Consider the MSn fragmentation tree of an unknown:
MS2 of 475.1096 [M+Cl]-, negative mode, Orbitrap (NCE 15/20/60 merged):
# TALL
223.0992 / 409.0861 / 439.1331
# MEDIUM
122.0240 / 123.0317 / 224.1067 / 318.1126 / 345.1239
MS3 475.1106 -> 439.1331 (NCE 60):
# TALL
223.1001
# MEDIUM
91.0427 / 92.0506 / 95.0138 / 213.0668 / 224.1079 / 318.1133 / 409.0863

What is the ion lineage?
C23H24ClN2O5S- -(ClH)-> C23H23N2O5S-
Formula: C23H24N2O5S
Name: N-[4-[(2,5-dimethoxyphenyl)sulfamoyl]phenyl]-3-phenylpropanamide
Smiles: COc1ccc(OC)c(NS(=O)(=O)c2ccc(NC(=O)CCc3ccccc3)cc2)c1
